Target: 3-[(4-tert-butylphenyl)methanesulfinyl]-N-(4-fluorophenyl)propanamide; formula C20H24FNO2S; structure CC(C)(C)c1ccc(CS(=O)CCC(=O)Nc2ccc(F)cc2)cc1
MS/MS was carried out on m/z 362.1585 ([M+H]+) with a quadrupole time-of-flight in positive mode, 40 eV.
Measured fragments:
105.0703|13, 112.0562|4, 117.0700|7, 119.0860|16, 124.0562|4, 132.0940|23, 147.1176|100, 166.0670|24
